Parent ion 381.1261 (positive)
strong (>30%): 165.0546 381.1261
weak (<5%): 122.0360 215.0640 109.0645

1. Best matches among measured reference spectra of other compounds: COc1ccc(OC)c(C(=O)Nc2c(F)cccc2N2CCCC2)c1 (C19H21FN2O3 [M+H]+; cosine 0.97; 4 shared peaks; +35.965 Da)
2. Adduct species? [M+H]+
3. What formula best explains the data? C21H20N2O3S
4. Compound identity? 1-(2,4-DIMETHOXYBENZOYL)-5-(2-METHYL-1,3-THIAZOL-4-YL)-2,3-DIHYDRO-1H-INDOLE
5. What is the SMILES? s1cc(-c2ccc3c(c2)CCN3C(=O)c2ccc(OC)cc2OC)nc1C
6. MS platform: Orbitrap ID-X
7. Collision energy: NCE 20/45/60 merged
